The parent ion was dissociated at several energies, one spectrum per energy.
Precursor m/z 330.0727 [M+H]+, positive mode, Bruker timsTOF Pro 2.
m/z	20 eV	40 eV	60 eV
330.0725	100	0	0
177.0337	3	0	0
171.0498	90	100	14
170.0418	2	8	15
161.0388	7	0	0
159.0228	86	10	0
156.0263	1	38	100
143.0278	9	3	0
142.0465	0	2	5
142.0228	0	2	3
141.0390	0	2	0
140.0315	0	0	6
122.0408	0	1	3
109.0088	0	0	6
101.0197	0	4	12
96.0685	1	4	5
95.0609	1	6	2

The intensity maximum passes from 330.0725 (C13H14F2N3O3S+) at low energy to 156.0263 (C7H4F2NO+) at high energy.
Product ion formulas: 170.0418 C8H6F2NO+, 156.0263 C7H4F2NO+, 101.0197 C5H3F2+. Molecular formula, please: C13H13F2N3O3S. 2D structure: Cc1nc(S(=O)(=O)N2CCOc3c(F)ccc(F)c32)cn1C.
